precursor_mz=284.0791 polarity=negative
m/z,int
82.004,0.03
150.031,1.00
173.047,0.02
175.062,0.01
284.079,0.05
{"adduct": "[M-H]-", "neutral_mass": "285.0862", "candidate_formulas": "C13H11N5O3 (+0.7 ppm), C8H14F3N5OS (-2.6 ppm), C7H17Cl2N7O (-2.8 ppm), C10H15ClF3N3O (+2.8 ppm); 12 CHNOPSFCl formulas within 5 ppm", "formula": "C13H11N5O3", "groups": "urea, pyridine, furan", "smiles": "C(NC(=O)Nc1nnc(-c2ccco2)o1)c1ccccn1", "instrument": "Orbitrap ID-X", "collision_energy": "20% (normalized)"}
